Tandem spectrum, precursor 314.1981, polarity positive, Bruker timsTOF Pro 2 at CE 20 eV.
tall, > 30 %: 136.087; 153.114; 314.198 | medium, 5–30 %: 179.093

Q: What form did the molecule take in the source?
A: [M+H]+
Q: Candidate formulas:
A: C17H23N5O (+1.8 ppm), C13H28FNO6 (+2.4 ppm), C9H27N7O3S (+3.9 ppm); 17 CHNOPSFCl formulas within 10 ppm
Q: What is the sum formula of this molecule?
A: C17H23N5O
Q: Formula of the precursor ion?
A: C17H24N5O+
Q: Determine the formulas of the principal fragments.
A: 179.093 C8H11N4O+; 153.114 C7H13N4+; 136.087 C7H10N3+
Q: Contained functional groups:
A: urea; benzene ring
Q: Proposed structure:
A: CCCc1ccc(NC(=O)NC2CCCn3nc(C)nc32)cc1
